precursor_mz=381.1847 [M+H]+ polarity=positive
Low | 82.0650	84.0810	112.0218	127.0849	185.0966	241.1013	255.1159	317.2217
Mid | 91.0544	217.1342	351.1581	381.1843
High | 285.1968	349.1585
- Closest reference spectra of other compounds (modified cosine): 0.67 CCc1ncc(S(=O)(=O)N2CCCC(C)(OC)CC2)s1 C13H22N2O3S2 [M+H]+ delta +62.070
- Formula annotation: C19H28N2O4S
- Proposed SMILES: c1cccc(CS(=O)(=O)N2CCC(NC(=O)CC3(OC)CCC3)CC2)c1
- Name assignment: 2-(1-methoxycyclobutyl)-N-(1-phenylmethanesulfonylpiperidin-4-yl)acetamide
- Instrument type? Bruker timsTOF Pro 2
- CE: 20 eV
- Collision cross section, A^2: 186.9
